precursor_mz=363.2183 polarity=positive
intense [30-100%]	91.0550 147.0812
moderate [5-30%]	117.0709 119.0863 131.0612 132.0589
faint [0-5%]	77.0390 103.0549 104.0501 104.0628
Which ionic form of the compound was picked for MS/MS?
[M+H]+
Neutral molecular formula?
C22H26N4O
RDBE:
12
Contained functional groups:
amide, tertiary amine, benzene ring, piperazine, imidazole
Structure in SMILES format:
CC(C)c1ccc(C(=O)N2CCN(Cc3nc4ccccc4[nH]3)CC2)cc1
Instrument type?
Bruker timsTOF Pro 2
Which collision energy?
60 eV
CCS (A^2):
194.9
